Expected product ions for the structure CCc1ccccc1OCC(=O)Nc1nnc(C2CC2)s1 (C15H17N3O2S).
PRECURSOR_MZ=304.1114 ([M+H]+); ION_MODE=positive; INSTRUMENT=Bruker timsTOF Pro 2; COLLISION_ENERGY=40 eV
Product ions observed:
30-100%: [141.036]
5-30%: [85.011, 99.014, 105.070, 125.017, 135.081, 140.041, 143.034, 154.044, 183.047]
0-5%: [68.050, 81.045, 82.053, 100.022, 116.004, 140.028]
CCS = 175.5
